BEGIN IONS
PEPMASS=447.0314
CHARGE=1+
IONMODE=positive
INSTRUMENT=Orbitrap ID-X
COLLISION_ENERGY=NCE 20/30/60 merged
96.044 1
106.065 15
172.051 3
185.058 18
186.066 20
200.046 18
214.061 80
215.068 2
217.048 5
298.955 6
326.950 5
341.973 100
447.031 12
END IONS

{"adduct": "[M+H]+", "formula": "C18H15IN4O2", "precursor_ion": "C18H16IN4O2+", "name": "(R)-7-iodo-8-methoxy-1-(1-(pyridin-2-yl)ethyl)-1H-imidazo[4,5-c]quinolin-2(3H)-one", "smiles": "c1cccnc1C(C)n1c(=O)[nH]c2cnc3cc(I)c(OC)cc3c21"}
